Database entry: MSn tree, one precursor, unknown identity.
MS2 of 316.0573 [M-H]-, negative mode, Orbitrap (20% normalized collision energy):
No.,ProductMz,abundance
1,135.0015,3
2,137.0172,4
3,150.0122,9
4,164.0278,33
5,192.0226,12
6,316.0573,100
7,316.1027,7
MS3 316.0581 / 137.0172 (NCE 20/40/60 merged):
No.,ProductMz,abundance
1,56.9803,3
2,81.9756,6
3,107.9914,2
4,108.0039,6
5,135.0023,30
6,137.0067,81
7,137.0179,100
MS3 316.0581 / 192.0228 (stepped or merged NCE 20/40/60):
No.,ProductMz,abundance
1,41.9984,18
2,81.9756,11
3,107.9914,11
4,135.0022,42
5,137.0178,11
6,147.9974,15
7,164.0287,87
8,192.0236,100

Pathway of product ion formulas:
C15H14N3OS2-, minus C9H9NOS gives C6H5N2S-
C15H14N3OS2-, minus C7H8S gives C8H6N3OS-
Assigned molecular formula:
C15H15N3OS2
Compound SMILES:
CSc1ccc(C(O)CNc2ncnc3ccsc23)cc1
